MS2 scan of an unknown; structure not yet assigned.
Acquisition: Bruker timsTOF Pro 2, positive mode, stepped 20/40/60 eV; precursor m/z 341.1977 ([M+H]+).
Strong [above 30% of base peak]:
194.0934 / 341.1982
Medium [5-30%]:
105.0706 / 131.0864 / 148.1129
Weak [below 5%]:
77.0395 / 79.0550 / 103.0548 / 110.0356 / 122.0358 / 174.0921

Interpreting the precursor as [M+H]+ gives M = 341.1977 - 1.0073, i.e. 340.1904 Da.
Taking C19H24N4O2 from the 39 candidates at 10 ppm (+1.5 ppm error, RDBE 10).
Fragments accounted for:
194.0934 C9H12N3O2+, loss of C10H13N
174.0921 C11H12NO+, loss of C8H13N3O
148.1129 C10H14N+, loss of C9H11N3O2
131.0864 C10H11+, loss of C9H14N4O2
122.0358 C5H4N3O+, loss of C14H21NO
110.0356 C4H4N3O+, loss of C15H21NO
105.0706 C8H9+, loss of C11H16N4O2
Portions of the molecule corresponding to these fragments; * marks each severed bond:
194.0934 *C(=O)Nc1ccnn1CC1CCOC1
174.0921 *C(=O)N1CCCc2ccccc2C1
148.1129 *N1CCCc2ccccc2C1
131.0864 *CCCc1ccccc1C*
Note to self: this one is O=C(Nc1ccnn1CC1CCOC1)N1CCCc2ccccc2C1, C19H24N4O2.
